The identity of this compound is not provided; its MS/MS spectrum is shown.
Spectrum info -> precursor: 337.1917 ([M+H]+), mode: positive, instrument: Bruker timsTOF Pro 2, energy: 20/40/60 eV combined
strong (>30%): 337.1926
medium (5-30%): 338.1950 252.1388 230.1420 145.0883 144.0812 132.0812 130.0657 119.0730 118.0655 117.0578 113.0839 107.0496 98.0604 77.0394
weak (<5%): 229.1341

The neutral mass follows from [M+H]+ as 337.1917 - 1.0073 = 336.1844 Da.
Candidates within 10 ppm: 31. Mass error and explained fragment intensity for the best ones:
C18H25FN2O3 -1.5 ppm, 79%
C21H24N2O2 +1.9 ppm, 82%
C14H21FN8O +6.5 ppm, 82%
Rather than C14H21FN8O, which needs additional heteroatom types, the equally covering C21H24N2O2 is selected (+1.9 ppm, RDBE 11).
Assign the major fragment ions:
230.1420 C14H18N2O+, loss of C7H7O
144.0812 C10H10N+, loss of C11H15NO2
132.0812 C9H10N+, loss of C12H15NO2
130.0657 C9H8N+, loss of C12H17NO2
119.0730 C8H9N+, loss of C13H16NO2
118.0655 C8H8N+, loss of C13H17NO2
107.0496 C7H7O+, loss of C14H18N2O
98.0604 C5H8NO+, loss of C16H17NO
77.0394 C6H5+, loss of C15H20N2O2; phenyl
Our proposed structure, O=C1CCCN1CCC1CN(Cc2cccc(O)c2)c2ccccc21, matches the formula C21H24N2O2.
